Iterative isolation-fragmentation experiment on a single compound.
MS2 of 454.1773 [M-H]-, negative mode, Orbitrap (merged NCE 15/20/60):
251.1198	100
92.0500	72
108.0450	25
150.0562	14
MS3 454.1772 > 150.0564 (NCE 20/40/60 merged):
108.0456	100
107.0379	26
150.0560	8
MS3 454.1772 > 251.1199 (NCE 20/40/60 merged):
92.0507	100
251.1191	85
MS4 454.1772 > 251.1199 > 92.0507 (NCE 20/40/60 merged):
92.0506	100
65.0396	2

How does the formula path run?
C27H24N3O4- -(C19H16N2O2)-> C8H8NO2-
C27H24N3O4- -(C11H9NO3)-> C16H15N2O- -(C10H9NO)-> C6H6N-
FORMULA: C27H25N3O4
SMILES: CC(=O)N1CC(C(=O)N2c3ccccc3CCC2C(=O)Nc2ccccc2)Oc2ccccc21
